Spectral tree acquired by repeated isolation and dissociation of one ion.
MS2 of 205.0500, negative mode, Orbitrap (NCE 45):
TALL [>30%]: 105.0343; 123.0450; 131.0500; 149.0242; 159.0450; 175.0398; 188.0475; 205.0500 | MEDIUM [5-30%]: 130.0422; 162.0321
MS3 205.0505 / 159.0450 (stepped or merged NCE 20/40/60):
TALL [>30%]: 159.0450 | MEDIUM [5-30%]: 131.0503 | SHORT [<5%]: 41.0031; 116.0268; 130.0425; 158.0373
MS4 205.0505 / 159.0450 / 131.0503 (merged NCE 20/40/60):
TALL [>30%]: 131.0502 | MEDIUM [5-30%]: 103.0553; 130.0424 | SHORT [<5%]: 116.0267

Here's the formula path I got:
C11H9O4-, minus CH2O2 gives C10H7O2-, minus CO gives C9H7O-
Adduct: [M-H]-
Formula: C11H10O4
Smiles: Cc1cc(O)cc2c(=O)oc(CO)cc12
